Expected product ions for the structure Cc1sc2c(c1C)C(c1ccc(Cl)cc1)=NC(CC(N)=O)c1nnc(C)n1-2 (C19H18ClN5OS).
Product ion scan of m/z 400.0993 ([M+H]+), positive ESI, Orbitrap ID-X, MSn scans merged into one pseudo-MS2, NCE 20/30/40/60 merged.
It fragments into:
- 218.075=54 = C11H12N3S+
- 238.056=76
- 246.070=35 = C12H12N3OS+
- 273.025=30 = C14H10ClN2S+
- 341.062=78 = C17H14ClN4S+
- 342.070=23
- 383.073=100 = C19H16ClN4OS+
- 400.100=59 = C19H19ClN5OS+
